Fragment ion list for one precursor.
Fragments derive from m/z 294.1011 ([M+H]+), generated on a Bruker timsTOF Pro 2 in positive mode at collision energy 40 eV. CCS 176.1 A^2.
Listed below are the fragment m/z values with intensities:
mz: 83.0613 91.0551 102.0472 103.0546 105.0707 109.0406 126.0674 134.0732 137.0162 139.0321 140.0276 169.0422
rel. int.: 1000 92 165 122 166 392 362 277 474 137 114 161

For [M+H]+ the neutral molecule weighs 294.1011 - 1.0073 = 293.0938.
Accurate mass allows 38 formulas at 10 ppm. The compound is C14H16ClN3O2 (+2.5 ppm, 8 rings plus double bonds).
Peak-by-peak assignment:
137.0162 C8H6Cl+, loss of C6H11N3O2
126.0674 C5H8N3O+, loss of C9H9ClO
105.0707 C8H9+, loss of C6H8ClN3O2
102.0472 C8H6+, loss of C6H11ClN3O2
83.0613 C4H7N2+, loss of C10H10ClNO2
Candidate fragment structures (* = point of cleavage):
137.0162 *CC(*)c1ccc(Cl)cc1
126.0674 *NC(=O)c1ccnn1C
83.0613 *c1ccnn1C
The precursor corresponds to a C14H16ClN3O2 species with structure COCC(NC(=O)c1ccnn1C)c1ccc(Cl)cc1.
